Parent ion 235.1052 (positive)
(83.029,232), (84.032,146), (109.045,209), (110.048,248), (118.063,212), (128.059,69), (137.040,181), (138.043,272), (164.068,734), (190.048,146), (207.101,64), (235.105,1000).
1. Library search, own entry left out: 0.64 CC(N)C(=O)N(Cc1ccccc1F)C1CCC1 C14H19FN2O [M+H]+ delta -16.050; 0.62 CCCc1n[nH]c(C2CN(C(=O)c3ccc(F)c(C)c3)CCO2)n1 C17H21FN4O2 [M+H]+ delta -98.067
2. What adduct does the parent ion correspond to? [M+Na]+
3. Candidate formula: C10H16N2O3
4. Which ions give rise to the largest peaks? 190.048 C8H9NNaO3+, 164.068 C7H11NNaO2+, 138.043 C6H6N2O2+, 128.059 C5H8N2O2+, 118.063 C6H9NNa+, 110.048 C5H6N2O+, 84.032 C3H4N2O+
5. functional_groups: carboxylic acid, urea, piperidine, pyrrolidine
6. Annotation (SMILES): CCNC(=O)N1C2CCC(C2)C1C(=O)O
7. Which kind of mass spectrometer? Orbitrap ID-X, MSn scans merged into one pseudo-MS2
8. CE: stepped or merged NCE 20/30/40/60
